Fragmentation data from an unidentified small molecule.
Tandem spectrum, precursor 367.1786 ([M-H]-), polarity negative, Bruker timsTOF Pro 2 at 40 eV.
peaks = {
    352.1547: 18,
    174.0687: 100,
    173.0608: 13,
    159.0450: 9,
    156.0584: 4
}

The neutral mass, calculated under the [M-H]- assumption, is 367.1786 + 1.0073 = 368.1859 Da.
Elemental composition C20H24N4O3 (+2.8 ppm, RDBE 11), picked from 56 formulas within 10 ppm.
Main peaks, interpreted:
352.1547 C19H20N4O3-, loss of a methyl radical (CH3)
174.0687 C9H8N3O-, loss of C11H15NO2
173.0608 C11H9O2-, loss of C9H14N4O
159.0450 C10H7O2-, loss of C10H16N4O
Result: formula C20H24N4O3, SMILES N(C(=O)C1CC12CCOc1ccc(OC)cc12)C1CCc2nc(C)nn2C1
